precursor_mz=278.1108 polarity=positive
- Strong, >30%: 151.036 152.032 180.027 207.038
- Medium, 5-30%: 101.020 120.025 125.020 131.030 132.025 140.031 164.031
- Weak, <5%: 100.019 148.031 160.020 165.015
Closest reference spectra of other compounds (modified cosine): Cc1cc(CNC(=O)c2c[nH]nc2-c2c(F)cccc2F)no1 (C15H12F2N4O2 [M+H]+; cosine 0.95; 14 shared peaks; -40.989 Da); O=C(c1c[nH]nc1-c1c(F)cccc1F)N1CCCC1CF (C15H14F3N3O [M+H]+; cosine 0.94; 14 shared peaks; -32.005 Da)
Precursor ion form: [M+H]+
Suggest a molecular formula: C14H13F2N3O
Compound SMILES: c1(C(=O)N2CCCC2)c[nH]nc1-c1c(F)cccc1F
Instrument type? Bruker timsTOF Pro 2
Collision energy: 60 eV
CCS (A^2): 156.4
